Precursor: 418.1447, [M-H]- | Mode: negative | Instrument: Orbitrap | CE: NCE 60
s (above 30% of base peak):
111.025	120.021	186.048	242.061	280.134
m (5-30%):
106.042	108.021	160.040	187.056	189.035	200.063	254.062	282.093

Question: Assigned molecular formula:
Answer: C25H22FNO4
Question: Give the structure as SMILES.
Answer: O=C(O)c1ccc(CN(CC2CC2)C(=O)c2ccc(Oc3ccccc3F)cc2)cc1
